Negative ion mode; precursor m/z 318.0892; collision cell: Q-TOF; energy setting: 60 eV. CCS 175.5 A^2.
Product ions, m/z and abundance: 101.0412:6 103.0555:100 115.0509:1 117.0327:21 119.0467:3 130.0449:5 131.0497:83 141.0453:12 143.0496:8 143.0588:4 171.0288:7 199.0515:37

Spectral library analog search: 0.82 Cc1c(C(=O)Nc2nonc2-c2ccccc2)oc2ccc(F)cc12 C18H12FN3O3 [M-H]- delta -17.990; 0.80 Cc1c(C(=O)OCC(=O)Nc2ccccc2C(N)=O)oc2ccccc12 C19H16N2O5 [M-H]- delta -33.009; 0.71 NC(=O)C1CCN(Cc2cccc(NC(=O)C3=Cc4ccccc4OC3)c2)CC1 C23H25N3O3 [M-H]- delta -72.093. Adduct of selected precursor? [M-H]-. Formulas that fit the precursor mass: C15H14FN3O4 (-1.1 ppm), C18H13N3O3 (+2.5 ppm), C10H23ClFN3OS2 (+3.0 ppm), C18H13F4N (-6.1 ppm), C15H17N3O3S (-8.1 ppm); 61 CHNOPSFCl formulas within 10 ppm. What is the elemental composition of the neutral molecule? C18H13N3O3. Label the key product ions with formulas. 130.0449 C9H6O-, 103.0555 C8H7-, 101.0412 C8H5-. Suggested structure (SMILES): Cc1c(C(=O)Nc2nonc2-c2ccccc2)oc2ccccc12.
